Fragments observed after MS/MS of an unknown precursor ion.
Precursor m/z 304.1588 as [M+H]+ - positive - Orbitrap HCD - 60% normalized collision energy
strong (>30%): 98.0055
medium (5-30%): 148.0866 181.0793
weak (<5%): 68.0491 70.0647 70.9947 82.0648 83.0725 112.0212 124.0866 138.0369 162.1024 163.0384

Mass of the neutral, [M+H]+ basis: 304.1588 - 1.0073 = 303.1515 Da
Note: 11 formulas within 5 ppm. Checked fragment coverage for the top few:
C15H21N5S -0.8 ppm, 99%
C14H25NO4S +3.6 ppm, 86%
C12H22FN5OS -4.6 ppm, 99%
Fragment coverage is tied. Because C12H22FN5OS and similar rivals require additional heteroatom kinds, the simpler C15H21N5S is chosen (-0.8 ppm; RDBE 8).
Candidate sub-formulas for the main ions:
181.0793 C9H13N2S+, loss of C6H9N3
148.0866 C8H10N3+, loss of C7H12N2S
98.0055 C4H4NS+, loss of C11H18N4
Fragment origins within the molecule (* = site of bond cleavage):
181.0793 *C1CCCN(Cc2cncs2)C1
98.0055 *Cc1cncs1
So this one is N,5-dimethyl-N-{1-[(1,3-thiazol-5-yl)methyl]piperidin-3-yl}pyrimidin-2-amine, C15H21N5S, with SMILES c1(C)cnc(N(C)C2CCCN(Cc3cncs3)C2)nc1.
